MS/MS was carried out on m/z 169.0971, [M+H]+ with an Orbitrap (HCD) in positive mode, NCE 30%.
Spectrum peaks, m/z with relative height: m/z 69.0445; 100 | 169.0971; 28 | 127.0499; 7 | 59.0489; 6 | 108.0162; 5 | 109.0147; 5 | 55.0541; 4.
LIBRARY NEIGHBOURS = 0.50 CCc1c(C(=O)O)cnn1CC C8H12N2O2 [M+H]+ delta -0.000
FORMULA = C8H12N2O2
GROUPS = carboxylic acid; imidazole
SMILES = CC(C)C(C(=O)O)n1ccnc1
